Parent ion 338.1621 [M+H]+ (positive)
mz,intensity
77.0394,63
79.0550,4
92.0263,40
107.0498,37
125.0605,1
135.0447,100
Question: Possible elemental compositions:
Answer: C11H24F4N3O2P (+1.8 ppm), C18H19N5O2 (+2.8 ppm), C12H21F2N5O4 (-4.0 ppm), C18H27NOS2 (+4.2 ppm), C13H25FN3O4P (-5.5 ppm); 36 CHNOPSFCl formulas within 10 ppm
Question: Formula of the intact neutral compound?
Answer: C18H19N5O2
Question: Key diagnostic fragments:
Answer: 135.0447 = methylenedioxybenzyl or methoxybenzoyl, 77.0394 = phenyl
Question: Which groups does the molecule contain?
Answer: amide; methoxy; benzene ring
Question: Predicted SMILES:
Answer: COc1ccc(C(=O)Nc2ccccc2-c2nnnn2C(C)C)cc1
Question: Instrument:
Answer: Bruker timsTOF Pro 2
Question: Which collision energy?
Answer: 60 eV
Question: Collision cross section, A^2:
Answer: 181.8
